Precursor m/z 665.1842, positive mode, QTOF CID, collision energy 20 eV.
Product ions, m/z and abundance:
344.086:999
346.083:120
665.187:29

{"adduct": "[2M+Na]+", "formula": "C15H19N3OS2", "fragments": "344.086 C15H19N3NaOS2+"}
